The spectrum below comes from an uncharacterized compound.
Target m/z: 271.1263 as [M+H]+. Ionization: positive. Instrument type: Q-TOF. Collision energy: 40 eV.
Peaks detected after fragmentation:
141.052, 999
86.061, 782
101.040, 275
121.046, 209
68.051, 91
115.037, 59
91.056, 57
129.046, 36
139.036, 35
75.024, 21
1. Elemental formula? C13H16F2N2O2
2. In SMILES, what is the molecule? CC(NC(=O)C1CC(O)CN1)c1ccc(F)c(F)c1
